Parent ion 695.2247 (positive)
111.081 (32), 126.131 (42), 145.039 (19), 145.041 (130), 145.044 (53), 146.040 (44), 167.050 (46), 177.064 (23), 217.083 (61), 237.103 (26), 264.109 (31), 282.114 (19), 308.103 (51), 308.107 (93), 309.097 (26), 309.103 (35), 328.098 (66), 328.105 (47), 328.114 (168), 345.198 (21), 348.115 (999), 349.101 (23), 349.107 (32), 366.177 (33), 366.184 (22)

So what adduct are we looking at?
[2M+H]+
Which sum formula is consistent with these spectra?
C17H15F2N3O3
Best-matching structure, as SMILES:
COc1cc(CNC(=O)c2ccc3[nH]cnc3c2)ccc1OC(F)F
Instrument:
Bruker timsTOF Pro 2
Which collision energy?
20/40/60 eV combined
CCS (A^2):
249.2
